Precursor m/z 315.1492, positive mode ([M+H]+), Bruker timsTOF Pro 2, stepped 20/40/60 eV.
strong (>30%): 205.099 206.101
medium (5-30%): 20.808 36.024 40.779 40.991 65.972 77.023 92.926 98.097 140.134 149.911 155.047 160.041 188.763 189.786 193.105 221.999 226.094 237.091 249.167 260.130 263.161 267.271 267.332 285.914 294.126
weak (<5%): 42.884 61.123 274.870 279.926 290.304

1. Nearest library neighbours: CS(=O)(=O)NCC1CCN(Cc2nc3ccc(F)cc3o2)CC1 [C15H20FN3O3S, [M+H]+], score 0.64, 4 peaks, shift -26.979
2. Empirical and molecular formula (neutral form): C13H22N4O3S
3. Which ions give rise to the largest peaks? 205.099 C8H17N2O2S+; 160.041 C6H10NO2S+; 98.097 C6H12N+
4. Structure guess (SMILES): n1oc(C2CC2)nc1CN1CCC(CNS(C)(=O)=O)CC1
5. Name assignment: N-({1-[(5-cyclopropyl-1,2,4-oxadiazol-3-yl)methyl]piperidin-4-yl}methyl)methanesulfonamide
